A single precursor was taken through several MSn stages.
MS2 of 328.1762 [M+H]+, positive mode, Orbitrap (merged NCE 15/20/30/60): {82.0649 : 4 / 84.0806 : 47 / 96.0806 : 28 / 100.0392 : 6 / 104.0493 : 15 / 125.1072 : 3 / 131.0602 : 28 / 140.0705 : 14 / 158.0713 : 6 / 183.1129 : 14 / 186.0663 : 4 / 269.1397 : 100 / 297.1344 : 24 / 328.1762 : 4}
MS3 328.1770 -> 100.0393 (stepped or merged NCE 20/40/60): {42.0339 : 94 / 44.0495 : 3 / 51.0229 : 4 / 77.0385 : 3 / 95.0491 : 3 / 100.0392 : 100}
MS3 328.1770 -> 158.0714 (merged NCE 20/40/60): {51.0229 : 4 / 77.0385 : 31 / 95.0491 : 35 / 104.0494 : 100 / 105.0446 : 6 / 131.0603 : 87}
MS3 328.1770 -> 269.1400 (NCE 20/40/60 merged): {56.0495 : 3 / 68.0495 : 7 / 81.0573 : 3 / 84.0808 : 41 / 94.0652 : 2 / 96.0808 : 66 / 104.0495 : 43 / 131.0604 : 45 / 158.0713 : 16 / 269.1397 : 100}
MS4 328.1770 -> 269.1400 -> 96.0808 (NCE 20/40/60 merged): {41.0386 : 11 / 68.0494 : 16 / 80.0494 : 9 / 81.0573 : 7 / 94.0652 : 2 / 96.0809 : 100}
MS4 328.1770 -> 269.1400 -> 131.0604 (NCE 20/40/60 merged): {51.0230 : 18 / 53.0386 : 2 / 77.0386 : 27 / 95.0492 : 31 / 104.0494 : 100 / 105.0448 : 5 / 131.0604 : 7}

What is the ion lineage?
C17H22N5O2+ -(C8H14N2O2)-> C9H8N3+
C17H22N5O2+ -(C2H5NO)-> C15H17N4O+ -(C9H7N3O)-> C6H10N+
C17H22N5O2+ -(C2H5NO)-> C15H17N4O+ -(C7H10N2O)-> C8H7N2+
Question: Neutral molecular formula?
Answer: C17H21N5O2
Question: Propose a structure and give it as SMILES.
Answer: CNC(=O)C1CCCCN1C(=O)Cn1cnc(-c2ccccc2)n1
